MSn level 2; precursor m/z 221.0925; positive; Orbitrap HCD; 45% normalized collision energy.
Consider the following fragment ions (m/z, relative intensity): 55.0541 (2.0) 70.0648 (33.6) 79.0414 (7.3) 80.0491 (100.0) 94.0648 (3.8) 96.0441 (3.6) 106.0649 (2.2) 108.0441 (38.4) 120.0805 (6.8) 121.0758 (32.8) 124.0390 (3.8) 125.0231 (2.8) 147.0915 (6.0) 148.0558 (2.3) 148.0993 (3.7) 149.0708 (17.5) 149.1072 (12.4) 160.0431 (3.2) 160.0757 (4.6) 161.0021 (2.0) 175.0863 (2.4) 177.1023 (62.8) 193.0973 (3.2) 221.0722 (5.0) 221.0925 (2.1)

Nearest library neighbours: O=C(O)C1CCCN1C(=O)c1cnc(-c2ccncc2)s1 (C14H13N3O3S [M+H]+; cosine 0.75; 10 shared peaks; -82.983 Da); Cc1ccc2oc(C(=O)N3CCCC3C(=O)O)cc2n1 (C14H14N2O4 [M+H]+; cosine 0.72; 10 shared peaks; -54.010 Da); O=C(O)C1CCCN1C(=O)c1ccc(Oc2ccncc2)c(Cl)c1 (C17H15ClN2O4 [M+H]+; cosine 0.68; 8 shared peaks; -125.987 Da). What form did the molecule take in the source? [M+H]+. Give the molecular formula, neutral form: C11H12N2O3. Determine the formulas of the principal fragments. 177.1023 C10H13N2O+; 108.0441 C6H6NO+; 80.0491 C5H6N+. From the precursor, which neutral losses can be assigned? CO2 (carbon dioxide) to 177.1023. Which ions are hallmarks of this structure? 70.0648 = pyrrolinium (proline/pyrrolidine immonium). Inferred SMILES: O=C(O)C1CCCN1C(=O)c1ccncc1.
